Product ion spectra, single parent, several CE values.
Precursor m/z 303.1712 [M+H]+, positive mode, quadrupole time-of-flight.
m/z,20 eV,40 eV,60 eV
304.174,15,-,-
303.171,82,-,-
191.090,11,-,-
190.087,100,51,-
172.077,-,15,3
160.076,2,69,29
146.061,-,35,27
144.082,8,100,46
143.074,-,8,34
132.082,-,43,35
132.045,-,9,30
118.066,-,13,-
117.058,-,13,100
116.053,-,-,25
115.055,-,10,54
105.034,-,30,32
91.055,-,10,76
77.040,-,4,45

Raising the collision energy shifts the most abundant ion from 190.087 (C11H12NO2+) to 117.058 (C8H7N+).
Formula	C17H22N2O3
Smiles	O=C(c1ccccc1N1CCOCC1)N1CC(O)C2(CC2)C1
